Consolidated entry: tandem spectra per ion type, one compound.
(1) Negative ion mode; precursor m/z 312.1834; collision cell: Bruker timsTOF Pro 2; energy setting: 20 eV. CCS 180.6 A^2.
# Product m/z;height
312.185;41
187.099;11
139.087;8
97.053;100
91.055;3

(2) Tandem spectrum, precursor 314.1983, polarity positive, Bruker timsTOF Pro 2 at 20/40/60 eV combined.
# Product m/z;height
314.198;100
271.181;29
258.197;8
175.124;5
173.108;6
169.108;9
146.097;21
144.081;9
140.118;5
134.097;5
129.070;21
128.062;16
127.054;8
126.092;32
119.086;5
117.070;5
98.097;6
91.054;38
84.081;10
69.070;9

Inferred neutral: 313.1907 from 312.1834 as [M-H]-, 313.1910 from 314.1983 as [M+H]+
Formula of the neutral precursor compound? C17H23N5O. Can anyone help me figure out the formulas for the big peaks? from the [M+H]+ precursor, 126.092 C7H12NO+; 98.097 C6H12N+; 91.054 C7H7+; 84.081 C5H10N+; 69.070 C5H9+. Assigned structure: O=C(Cn1nnnc1CCCc1ccccc1)NCC1CCC1.
